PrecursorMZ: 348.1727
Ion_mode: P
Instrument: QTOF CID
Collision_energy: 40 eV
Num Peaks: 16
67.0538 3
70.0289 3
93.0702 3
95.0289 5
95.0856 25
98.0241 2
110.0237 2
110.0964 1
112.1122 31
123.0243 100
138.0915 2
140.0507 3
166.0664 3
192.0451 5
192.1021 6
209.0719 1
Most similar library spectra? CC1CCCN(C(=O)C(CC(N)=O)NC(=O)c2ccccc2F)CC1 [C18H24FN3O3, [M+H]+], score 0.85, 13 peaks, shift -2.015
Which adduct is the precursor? [M+H]+
Exact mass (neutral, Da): 347.1645
Formula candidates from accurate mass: C18H22FN3O3 (+2.6 ppm), C14H21N9S (+3.9 ppm), C16H19F2N7 (-4.5 ppm), C11H27FN3O6P (+9.4 ppm); 52 CHNOPSFCl formulas within 10 ppm
Formula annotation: C18H22FN3O3
Determine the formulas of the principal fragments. 192.1021 C11H14NO2+, 192.0451 C10H7FNO2+, 123.0243 C7H4FO+, 112.1122 C7H14N+, 95.0856 C7H11+
Identify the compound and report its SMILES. NC(=O)CC(NC(=O)c1ccccc1F)C(=O)N1CCCC2(CC2)C1
Best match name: 4-{5-azaspiro[2.5]octan-5-yl}-3-[(2-fluorophenyl)formamido]-4-oxobutanamide
